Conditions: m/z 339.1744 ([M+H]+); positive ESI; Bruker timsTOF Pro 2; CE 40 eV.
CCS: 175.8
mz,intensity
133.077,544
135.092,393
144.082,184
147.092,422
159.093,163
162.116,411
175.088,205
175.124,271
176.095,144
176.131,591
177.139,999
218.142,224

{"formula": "C17H26N2O3S", "smiles": "CC(C)CS(=O)(=O)CC(=O)N1CC(C)CN(C)c2ccccc21"}
